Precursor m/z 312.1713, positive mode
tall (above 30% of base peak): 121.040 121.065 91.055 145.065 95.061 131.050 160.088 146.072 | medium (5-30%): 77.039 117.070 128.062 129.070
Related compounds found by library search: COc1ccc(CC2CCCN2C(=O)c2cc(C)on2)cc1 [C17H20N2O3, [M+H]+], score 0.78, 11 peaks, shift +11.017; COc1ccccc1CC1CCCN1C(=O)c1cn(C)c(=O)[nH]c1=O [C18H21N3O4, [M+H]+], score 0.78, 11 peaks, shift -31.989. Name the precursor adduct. [M+H]+. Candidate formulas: C10H23ClFN7O (+1.2 ppm), C18H21N3O2 (+2.1 ppm), C14H27ClFNO3 (-7.5 ppm); 26 CHNOPSFCl formulas within 10 ppm. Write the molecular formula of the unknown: C18H21N3O2. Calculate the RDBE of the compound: 10. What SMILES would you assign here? COc1cccc(C2CC(C)CN2C(=O)Nc2ccncc2)c1. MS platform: Bruker timsTOF Pro 2. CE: 60 eV. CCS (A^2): 178.1.
